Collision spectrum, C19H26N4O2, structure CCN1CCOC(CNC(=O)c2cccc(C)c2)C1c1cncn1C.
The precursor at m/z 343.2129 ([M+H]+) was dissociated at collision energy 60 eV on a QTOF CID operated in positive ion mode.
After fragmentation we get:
strong (>30%): 91.0548 [C7H7+] 125.0716 [C6H9N2O+] 126.0917 [C7H12NO+]
medium (5-30%): 83.0611 [C4H7N2+] 95.0609 [C5H7N2+] 96.0686 [C5H8N2+] 98.0606 [C5H8NO+] 109.0766 [C6H9N2+] 119.0497 [C8H7O+]
weak (<5%): 84.0448 [C4H6NO+] 97.0760 [C5H9N2+] 123.0923 [C7H11N2+] 137.0718 [C7H9N2O+] 172.0773 [C11H10NO+]
Collision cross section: 184.8
